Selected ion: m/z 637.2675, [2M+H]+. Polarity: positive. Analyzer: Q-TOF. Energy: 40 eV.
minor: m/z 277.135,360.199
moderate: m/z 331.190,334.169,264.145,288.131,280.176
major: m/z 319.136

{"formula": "C13H17F3N4O2", "rdbe": "6"}
